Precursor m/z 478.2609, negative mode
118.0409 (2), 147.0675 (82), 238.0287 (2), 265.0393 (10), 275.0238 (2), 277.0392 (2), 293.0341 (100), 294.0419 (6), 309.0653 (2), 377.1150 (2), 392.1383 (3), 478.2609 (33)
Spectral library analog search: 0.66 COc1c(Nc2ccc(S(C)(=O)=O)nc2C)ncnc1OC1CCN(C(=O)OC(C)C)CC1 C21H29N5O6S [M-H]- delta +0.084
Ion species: [M-H]-
Suggest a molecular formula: C27H34FN5O2
Unsaturation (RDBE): 13
Based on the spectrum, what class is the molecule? Steroids and steroid derivatives / Androstane steroids
Annotated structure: CN1C(=O)C(F)=CC2(C)C3CCC4(C)C(C(=O)NCc5nc6ncccc6[nH]5)CCC4C3CCC12
MS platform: Orbitrap ID-X
Which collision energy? NCE 45
